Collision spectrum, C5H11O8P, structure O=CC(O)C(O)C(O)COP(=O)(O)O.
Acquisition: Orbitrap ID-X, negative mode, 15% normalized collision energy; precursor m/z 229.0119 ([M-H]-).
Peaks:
INTENSE (> 30 %) | 96.9692
MODERATE (5–30 %) | 78.9586; 138.9798; 229.0113
FAINT (≤ 5 %) | 168.9905; 192.9903
